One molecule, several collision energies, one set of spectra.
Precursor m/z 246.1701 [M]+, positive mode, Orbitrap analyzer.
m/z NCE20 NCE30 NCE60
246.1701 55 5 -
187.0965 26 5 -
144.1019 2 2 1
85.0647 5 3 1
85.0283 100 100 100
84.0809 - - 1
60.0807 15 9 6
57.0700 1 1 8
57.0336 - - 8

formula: C12H24NO4+
class: Fatty Acyls / Fatty acid esters
smiles: CCCCC(=O)OC(CC(=O)O)C[N+](C)(C)C
name: Valerylcarnitine
